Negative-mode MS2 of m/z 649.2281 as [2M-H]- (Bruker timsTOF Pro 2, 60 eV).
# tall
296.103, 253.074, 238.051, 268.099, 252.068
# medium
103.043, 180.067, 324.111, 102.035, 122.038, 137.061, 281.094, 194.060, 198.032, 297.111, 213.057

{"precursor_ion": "C32H29N10O6-", "formula": "C16H15N5O3", "rdbe": "12", "smiles": "c1(NC(=O)c2cc(OC)cc(OC)c2)cccc(-c2nnn[nH]2)c1"}
